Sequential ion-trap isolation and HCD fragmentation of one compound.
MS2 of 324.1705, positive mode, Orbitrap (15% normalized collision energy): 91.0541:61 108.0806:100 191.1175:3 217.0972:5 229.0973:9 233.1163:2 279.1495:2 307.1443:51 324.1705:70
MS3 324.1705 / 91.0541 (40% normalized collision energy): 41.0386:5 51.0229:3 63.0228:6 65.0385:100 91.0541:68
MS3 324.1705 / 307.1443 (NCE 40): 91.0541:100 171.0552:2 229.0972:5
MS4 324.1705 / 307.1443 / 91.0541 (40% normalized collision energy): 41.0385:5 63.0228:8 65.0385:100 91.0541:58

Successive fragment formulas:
C19H22N3O2+, minus C12H15N3O2 gives C7H7+
C19H22N3O2+, minus H3N gives C19H19N2O2+, minus C12H12N2O2 gives C7H7+
adduct: [M+H]+
formula: C19H21N3O2
smiles: COCCn1ccc2c(NC(=O)NCc3ccccc3)cccc21
name: 1-benzyl-3-(1-(2-methoxyethyl)-1H-indol-4-yl)urea
